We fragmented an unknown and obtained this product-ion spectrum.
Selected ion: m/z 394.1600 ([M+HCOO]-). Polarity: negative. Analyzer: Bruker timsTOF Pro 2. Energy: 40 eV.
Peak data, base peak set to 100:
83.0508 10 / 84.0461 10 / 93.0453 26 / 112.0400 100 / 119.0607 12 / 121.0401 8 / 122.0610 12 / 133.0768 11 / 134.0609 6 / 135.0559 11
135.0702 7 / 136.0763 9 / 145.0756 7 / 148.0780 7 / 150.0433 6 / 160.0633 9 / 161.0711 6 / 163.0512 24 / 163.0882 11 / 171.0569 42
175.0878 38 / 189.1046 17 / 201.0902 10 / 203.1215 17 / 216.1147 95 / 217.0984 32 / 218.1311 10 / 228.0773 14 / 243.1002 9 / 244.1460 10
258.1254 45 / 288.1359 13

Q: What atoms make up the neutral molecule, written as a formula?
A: C15H22F3N3O3
Q: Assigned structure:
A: Cc1noc(C)c1C(C)CNC(=O)C1COCCN1CC(F)(F)F
